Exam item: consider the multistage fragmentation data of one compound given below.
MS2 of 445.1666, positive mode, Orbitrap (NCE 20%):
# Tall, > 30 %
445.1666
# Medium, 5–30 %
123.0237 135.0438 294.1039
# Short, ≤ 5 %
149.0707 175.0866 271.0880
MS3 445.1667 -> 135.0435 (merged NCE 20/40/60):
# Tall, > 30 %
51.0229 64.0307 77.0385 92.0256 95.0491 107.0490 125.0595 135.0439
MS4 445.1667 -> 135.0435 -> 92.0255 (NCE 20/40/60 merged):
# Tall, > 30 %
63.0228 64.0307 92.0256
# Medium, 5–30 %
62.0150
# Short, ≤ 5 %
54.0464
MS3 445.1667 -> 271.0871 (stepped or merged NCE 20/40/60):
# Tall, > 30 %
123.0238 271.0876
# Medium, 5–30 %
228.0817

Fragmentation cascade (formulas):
C25H22FN4O3+ -(C17H15FN4O)-> C8H7O2+ -(C2H3O)-> C6H4O+
1. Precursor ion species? [M+H]+
2. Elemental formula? C25H21FN4O3
3. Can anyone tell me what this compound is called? N'-[(2-fluorophenyl)(5-hydroxy-3-methyl-1-phenyl-1H-pyrazol-4-yl)methylene]-3-methoxybenzohydrazide
4. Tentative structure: c1cccc(-n2[nH]c(C)c(C(=NNC(=O)c3cccc(OC)c3)c3ccccc3F)c2=O)c1
